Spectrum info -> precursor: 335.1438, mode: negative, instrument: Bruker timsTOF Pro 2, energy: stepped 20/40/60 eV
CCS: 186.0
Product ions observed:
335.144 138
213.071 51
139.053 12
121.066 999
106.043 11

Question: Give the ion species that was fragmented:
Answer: [M-H]-
Question: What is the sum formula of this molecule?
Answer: C17H24N2O3S
Question: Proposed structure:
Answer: CSCCC1NC(=O)N(CCCOc2cc(C)ccc2C)C1=O
